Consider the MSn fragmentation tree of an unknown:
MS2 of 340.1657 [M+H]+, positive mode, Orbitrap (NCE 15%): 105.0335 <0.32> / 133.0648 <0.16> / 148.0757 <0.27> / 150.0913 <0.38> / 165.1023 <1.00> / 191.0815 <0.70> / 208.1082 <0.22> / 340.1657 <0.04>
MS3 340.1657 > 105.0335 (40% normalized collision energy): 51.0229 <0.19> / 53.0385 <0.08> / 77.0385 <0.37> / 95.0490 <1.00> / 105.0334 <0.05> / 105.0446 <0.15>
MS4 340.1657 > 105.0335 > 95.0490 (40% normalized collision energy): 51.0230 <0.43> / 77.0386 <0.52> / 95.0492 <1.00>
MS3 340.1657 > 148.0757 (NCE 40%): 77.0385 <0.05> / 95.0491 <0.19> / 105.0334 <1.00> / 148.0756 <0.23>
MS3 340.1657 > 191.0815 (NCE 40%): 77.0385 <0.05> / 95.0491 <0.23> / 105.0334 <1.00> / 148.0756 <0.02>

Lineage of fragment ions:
C19H22N3O3+ -(C12H17N3O2)-> C7H5O+
C19H22N3O3+ -(C10H12N2O2)-> C9H10NO+
C19H22N3O3+ -(C9H11NO)-> C10H11N2O2+
What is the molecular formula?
C19H21N3O3
SMILES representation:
O=C(NCCNC(=O)c1ccccc1)NC1c2ccccc2CC1O
